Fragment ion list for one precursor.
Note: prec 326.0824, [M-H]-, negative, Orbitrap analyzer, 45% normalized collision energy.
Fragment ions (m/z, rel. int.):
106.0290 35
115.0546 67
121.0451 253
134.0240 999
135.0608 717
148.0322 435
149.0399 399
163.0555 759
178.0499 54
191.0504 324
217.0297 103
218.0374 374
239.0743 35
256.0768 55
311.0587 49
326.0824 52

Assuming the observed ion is [M-H]-, M is 326.0824 + 1.0073 = 327.0897 Da.
The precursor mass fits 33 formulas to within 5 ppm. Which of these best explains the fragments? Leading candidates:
C8H12F3N7O4 -1.9 ppm, 100%
C18H14FNO4 -3.1 ppm, 100%
C9H16F2N5O4P -3.4 ppm, 100%
Equally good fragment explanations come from C18H14FNO4 and C8H12F3N7O4. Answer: C18H14FNO4, with -3.1 ppm error and RDBE 12.
Working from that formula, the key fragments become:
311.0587 C17H10FNO4-, loss of a methyl radical (CH3)
178.0499 C9H8NO3-, loss of C9H5FO
135.0608 C9H8F-, loss of C9H5NO4
134.0240 C7H4NO2-, loss of C11H9FO2
121.0451 C8H6F-, loss of C10H7NO4
106.0290 C6H4NO-, loss of C12H9FO3
Likely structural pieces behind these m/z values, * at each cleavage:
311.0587 *C(=O)C1=C(O)C(=O)N(c2ccc(O)cc2)C1c1cccc(F)c1
134.0240 *C(=O)N(*)c1ccc(O)cc1
106.0290 *N(*)c1ccc(O)cc1
Conclusion: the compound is CC(=O)C1=C(O)C(=O)N(c2ccc(O)cc2)C1c1cccc(F)c1, formula C18H14FNO4.
